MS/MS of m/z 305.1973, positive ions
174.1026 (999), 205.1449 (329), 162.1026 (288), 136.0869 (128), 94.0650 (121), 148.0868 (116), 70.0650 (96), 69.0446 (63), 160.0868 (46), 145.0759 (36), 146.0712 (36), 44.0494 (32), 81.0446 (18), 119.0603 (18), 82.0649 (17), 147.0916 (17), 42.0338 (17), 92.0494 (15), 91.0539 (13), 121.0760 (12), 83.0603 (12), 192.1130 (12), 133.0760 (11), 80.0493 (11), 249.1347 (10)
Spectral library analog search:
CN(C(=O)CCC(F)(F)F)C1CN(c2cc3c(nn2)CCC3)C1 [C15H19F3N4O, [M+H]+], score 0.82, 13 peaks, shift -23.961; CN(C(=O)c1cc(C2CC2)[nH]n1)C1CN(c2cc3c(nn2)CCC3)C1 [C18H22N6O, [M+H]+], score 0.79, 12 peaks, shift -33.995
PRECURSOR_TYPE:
[M+H]+
Which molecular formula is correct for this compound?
C16H24N4O2
Assigned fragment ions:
205.1449 C11H17N4+; 174.1026 C10H12N3+; 162.1026 C9H12N3+
Any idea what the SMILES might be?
C1C(N(C)C(=O)OC(C)(C)C)CN1c1cc2c(nn1)CCC2
Instrument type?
Orbitrap ID-X
Energy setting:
NCE 60%
